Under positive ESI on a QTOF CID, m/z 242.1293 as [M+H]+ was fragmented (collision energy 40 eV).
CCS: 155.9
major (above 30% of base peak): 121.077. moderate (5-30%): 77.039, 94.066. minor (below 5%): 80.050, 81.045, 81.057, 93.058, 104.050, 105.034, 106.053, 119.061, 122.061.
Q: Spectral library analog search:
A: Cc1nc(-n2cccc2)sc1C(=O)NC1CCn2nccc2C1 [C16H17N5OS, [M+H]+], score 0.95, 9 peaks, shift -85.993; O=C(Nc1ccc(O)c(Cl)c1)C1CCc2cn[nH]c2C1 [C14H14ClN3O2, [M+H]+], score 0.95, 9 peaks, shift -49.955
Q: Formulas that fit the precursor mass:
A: C14H15N3O (+2.1 ppm), C6H19N5O3S (+4.8 ppm), C13H20ClNO (-5.5 ppm); 10 CHNOPSFCl formulas within 10 ppm
Q: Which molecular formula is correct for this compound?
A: C14H15N3O
Q: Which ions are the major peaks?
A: 121.077 C7H9N2+; 105.034 C7H5O+; 94.066 C6H8N+; 81.045 C4H5N2+; 77.039 C6H5+
Q: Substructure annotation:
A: amide; benzene ring; pyrazole
Q: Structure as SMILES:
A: O=C(NC1CCCc2cn[nH]c21)c1ccccc1
